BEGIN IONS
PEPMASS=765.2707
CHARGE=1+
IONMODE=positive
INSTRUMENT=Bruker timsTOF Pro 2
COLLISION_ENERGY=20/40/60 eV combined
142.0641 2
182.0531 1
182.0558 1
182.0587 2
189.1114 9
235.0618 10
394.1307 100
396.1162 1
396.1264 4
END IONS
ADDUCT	[2M+Na]+
NEUTRAL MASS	371.1416
FORMULA	C18H21N5O2S
FRAGMENTS	394.1307 C18H21N5NaO2S+, 189.1114 C8H14N4Na+
GROUPS	sulfonamide, benzene ring, pyridine
SMILES	CCc1nc2n(n1)CCCC2NS(=O)(=O)Cc1cccc2cccnc12
NAME	N-{2-ethyl-5H,6H,7H,8H-[1,2,4]triazolo[1,5-a]pyridin-8-yl}-1-(quinolin-8-yl)methanesulfonamide
